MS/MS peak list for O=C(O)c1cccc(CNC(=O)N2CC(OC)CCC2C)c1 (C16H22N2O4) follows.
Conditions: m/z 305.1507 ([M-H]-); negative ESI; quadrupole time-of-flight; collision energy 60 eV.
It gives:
intense (over 30%):
77.040
moderate (5 to 30%):
92.051 / 94.066 / 96.079 / 102.036 / 104.048 / 106.066 / 106.073 / 107.051 / 126.092 / 132.046 / 132.064
faint (up to 5%):
104.051
